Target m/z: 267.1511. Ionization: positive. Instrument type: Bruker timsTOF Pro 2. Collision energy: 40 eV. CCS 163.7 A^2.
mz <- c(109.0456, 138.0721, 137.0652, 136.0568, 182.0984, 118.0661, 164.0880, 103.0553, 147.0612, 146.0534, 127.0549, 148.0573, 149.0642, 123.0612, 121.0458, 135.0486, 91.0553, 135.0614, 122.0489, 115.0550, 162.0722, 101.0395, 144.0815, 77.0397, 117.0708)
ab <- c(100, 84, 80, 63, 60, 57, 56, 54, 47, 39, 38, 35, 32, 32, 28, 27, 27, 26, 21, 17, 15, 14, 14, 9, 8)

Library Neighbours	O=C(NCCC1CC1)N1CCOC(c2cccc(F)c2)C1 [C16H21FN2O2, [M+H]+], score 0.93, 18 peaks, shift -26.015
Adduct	[M+H]+
Candidate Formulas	C15H23O2P (+1.0 ppm), C11H20F2N2O3 (-1.4 ppm), C14H19FN2O2 (+2.9 ppm); 13 CHNOPSFCl formulas within 10 ppm
Formula	C14H19FN2O2
Fragments	138.0721 C8H9FN+; 137.0652 C8H8FN+; 109.0456 C7H6F+
Groups	urea; benzene ring; morpholine; aryl fluoride
Smiles	CC(C)NC(=O)N1CCOC(c2cccc(F)c2)C1
